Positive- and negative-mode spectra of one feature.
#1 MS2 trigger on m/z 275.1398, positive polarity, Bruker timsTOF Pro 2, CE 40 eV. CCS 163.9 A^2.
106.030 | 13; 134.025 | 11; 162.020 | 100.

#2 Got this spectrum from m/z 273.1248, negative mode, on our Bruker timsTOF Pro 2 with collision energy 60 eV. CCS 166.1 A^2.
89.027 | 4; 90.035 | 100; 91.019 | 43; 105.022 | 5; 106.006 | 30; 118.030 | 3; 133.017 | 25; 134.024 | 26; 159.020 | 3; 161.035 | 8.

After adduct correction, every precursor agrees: 274.1325 from 275.1398 as [M+H]+, 274.1321 from 273.1248 as [M-H]-.
formula	C15H18N2O3
fragments	from the [M-H]- precursor, 161.035 C8H5N2O2-; 134.024 C7H4NO2-; 133.017 C7H3NO2-; 105.022 C6H3NO-; 90.035 C6H4N-
smiles	CC(C)C1(CNC(=O)c2cccc3oc(=O)[nH]c23)CC1
